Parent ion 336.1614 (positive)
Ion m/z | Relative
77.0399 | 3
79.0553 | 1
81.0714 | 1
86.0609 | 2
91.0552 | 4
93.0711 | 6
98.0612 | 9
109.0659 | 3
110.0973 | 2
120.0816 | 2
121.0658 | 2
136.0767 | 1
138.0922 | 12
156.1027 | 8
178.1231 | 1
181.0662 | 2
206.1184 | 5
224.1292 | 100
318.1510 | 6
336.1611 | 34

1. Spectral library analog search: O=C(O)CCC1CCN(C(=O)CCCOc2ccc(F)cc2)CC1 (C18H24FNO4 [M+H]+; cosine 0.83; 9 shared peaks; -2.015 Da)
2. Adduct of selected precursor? [M+H]+
3. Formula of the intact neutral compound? C18H22FNO4
4. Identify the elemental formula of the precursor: C18H23FNO4+
5. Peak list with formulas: 318.1510 C18H21FNO3+; 156.1027 C8H14NO2+; 98.0612 C5H8NO+
6. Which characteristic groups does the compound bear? carboxylic acid; amide; benzene ring; piperidine; aryl fluoride
7. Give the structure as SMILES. O=C(O)C1CC12CCN(C(=O)CCCOc1cccc(F)c1)CC2
8. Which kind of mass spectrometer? Bruker timsTOF Pro 2
9. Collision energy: 20/40/60 eV combined
10. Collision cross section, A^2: 184.2
